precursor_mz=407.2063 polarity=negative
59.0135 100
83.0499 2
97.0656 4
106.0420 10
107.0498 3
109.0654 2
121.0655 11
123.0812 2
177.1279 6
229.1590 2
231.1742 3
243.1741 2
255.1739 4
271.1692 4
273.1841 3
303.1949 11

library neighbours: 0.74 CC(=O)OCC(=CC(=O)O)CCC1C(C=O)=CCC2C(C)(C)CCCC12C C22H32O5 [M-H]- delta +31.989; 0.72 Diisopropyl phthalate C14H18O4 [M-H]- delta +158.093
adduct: [M-H]-
formula: C22H32O7
precursor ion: C22H31O7-
rdbe: 7
class: Organoheterocyclic compounds / Naphthofurans
smiles: CC(=O)OC1C(O)C2C(C)C3=CC(=O)OC3(O)CC2C2(C)CCCC(C)(CO)C12
instrument: Orbitrap ID-X
collision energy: 60% (normalized)
